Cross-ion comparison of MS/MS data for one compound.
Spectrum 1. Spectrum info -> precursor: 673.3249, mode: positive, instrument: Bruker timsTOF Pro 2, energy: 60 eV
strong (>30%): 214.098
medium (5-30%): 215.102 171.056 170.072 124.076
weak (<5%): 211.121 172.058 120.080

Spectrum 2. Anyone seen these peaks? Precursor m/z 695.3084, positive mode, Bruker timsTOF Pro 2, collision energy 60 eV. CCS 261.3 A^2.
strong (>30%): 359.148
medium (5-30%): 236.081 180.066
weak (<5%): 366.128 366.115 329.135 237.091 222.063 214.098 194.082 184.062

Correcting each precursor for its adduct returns 336.1588 from 673.3249 as [2M+H]+; 336.1596 from 695.3084 as [2M+Na]+.
FORMULA: C19H20N4O2
FRAGMENTS: from the [2M+Na]+ precursor, 359.148 C19H20N4NaO2+, 236.081 C14H10N3O+, 214.098 C12H12N3O+
SMILES: Cn1cccc1C1COCCN1C(=O)c1ccn(-c2ccccc2)n1
